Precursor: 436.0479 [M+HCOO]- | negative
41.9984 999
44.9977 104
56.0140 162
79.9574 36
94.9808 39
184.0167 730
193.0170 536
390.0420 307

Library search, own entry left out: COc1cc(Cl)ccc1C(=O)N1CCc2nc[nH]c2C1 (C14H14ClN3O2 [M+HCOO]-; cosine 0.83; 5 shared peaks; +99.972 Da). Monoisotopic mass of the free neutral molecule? 391.0490. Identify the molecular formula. C18H15Cl2N3O3. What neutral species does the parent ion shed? CH2O2 (formic acid from the adduct) to 390.0420. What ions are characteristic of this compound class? 41.9984 = cyanate. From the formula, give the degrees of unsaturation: 12. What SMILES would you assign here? COc1cc(C(=O)NCCc2nc(-c3cccc(Cl)c3)no2)ccc1Cl. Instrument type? Orbitrap ID-X, MSn scans merged into one pseudo-MS2. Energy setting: NCE 15/20/40/60 merged.
